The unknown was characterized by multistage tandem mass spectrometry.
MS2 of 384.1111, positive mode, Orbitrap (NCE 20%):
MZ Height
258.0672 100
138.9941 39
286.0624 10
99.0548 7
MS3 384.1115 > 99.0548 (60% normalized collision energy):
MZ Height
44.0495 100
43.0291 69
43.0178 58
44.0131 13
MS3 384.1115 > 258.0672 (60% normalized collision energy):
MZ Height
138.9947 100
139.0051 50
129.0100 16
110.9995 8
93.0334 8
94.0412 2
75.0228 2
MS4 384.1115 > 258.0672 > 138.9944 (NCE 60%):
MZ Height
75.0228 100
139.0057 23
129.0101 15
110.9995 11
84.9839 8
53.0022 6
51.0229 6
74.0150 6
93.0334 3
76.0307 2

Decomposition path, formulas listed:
C20H19ClN3O3+ -(C16H12ClNO2)-> C4H7N2O+
C20H19ClN3O3+ -(C5H6N2O2)-> C15H13ClNO+ -(C8H9N)-> C7H4ClO+
Precursor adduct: [M+H]+. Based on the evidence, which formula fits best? C20H18ClN3O3. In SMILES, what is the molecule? Cc1cc(NC(=O)C(Cc2ccccc2)NC(=O)c2ccccc2Cl)no1.
